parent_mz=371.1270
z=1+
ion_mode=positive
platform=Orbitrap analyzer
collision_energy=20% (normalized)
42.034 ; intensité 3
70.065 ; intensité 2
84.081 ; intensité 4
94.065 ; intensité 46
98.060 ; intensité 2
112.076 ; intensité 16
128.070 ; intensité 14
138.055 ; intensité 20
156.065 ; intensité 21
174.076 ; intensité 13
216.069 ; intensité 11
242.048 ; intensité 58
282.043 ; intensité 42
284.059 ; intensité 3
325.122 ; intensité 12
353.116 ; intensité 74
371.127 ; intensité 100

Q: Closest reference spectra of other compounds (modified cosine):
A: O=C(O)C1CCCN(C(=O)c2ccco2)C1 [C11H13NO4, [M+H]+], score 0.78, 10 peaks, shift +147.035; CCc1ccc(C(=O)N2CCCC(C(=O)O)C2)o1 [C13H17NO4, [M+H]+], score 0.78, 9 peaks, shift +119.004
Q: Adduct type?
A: [M+H]+
Q: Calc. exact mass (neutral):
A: 370.1199
Q: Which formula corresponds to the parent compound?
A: C16H22N2O6S
Q: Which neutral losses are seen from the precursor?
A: H2O (water) to 353.116
Q: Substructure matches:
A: carboxylic acid; amide; sulfonamide; piperidine; pyrrolidine; furan
Q: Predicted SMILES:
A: C1CCN(S(=O)(=O)c2cc(C(=O)N3CCCC(C(=O)O)C3)oc2C)C1
